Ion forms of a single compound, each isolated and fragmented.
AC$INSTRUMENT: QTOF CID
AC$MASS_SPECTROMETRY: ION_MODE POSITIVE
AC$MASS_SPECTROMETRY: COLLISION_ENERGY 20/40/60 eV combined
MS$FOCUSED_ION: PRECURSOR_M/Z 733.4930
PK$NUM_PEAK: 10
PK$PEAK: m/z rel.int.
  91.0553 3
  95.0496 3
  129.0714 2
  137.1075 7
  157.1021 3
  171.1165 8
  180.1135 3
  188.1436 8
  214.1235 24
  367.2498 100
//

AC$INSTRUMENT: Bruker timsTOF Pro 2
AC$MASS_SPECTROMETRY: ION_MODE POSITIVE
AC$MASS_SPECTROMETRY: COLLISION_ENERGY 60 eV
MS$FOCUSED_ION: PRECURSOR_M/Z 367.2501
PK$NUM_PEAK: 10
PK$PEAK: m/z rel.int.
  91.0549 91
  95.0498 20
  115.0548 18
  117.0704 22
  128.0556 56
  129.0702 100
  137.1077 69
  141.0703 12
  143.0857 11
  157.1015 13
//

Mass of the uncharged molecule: 366.2429 from 733.4930 as [2M+H]+, 366.2428 from 367.2501 as [M+H]+.
formula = C22H30N4O
fragments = from the [2M+H]+ precursor, 367.2498 C22H31N4O+, 214.1235 C14H16NO+, 188.1436 C13H18N+, 171.1165 C13H15+, 137.1075 C8H13N2+
smiles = Cc1nn(C)c(C)c1CCNC(=O)N1CC(c2ccccc2)C2CCCC21
name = 3-phenyl-N-[2-(1,3,5-trimethyl-1H-pyrazol-4-yl)ethyl]-octahydrocyclopenta[b]pyrrole-1-carboxamide
